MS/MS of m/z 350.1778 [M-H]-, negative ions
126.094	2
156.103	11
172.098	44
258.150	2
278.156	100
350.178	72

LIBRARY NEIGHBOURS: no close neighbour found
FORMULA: C19H26FNO4
GROUPS: carboxylic acid, amide, benzene ring, aryl fluoride
SMILES: CC(CCc1ccccc1F)C(=O)N(CCC(=O)O)C1CCOCC1
NAME: 3-[4-(2-fluorophenyl)-2-methyl-N-(oxan-4-yl)butanamido]propanoic acid
INSTRUMENT: Bruker timsTOF Pro 2
COLLISION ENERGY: 20 eV
CCS: 186.9
